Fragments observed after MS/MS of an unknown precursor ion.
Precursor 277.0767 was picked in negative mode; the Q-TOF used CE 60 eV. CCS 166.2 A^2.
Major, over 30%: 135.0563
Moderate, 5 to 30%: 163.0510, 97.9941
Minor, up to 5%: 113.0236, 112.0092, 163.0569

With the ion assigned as [M-H]-, the free molecule has mass 277.0767 + 1.0073 = 278.0840.
Mass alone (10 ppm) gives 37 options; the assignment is C12H14N4O2S, error +0.8 ppm, RDBE 8.
Breaking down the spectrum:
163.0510 C8H7N2O2-, loss of C4H6N2S
135.0563 C7H7N2O-, loss of C5H6N2OS
97.9941 C3H2N2S-, loss of C9H11N2O2
These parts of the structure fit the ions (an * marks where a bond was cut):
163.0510 *C(=O)Cc1c(C)nc(C)[nH]c1=O
135.0563 *Cc1c(C)nc(C)[nH]c1=O
97.9941 *Nc1nc(*)cs1
This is 2-(2,4-dimethyl-6-oxo-1,6-dihydropyrimidin-5-yl)-N-(4-methyl-1,3-thiazol-2-yl)acetamide (C12H14N4O2S): Cc1csc(NC(=O)Cc2c(C)nc(C)[nH]c2=O)n1
